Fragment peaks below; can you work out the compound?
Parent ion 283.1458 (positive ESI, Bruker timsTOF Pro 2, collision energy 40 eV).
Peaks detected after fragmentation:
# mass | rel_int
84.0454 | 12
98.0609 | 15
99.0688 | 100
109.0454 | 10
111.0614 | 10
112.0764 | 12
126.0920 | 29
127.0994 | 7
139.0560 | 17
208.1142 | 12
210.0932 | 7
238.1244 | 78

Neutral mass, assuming [M+H]+: 283.1458 - 1.0073 = 282.1385 Da.
My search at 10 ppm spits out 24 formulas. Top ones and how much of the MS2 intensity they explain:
C14H19FN2O3 +2.0 ppm, 100%
C8H20FN6O2P +5.6 ppm, 91%
C17H18N2O2 +6.0 ppm, 88%
C7H16F2N8O2 +7.4 ppm, 97%
C9H22N4O4S +8.3 ppm, 88%
Top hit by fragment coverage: C14H19FN2O3 [+2.0 ppm, RDBE 6]
Top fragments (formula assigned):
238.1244 C13H17FNO2+, loss of formamide (or NH3 + CO) (CH3NO)
139.0560 C8H8FO+, loss of C6H12N2O2
126.0920 C7H12NO+, loss of C7H8FNO2
112.0764 C6H10NO+, loss of C8H10FNO2
99.0688 C5H9NO+, loss of C9H11FNO2
98.0609 C5H8NO+, loss of C9H12FNO2
84.0454 C4H6NO+, loss of C10H14FNO2
Best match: CC1OCCN(CCOc2ccc(F)cc2)C1C(N)=O [C14H19FN2O3]
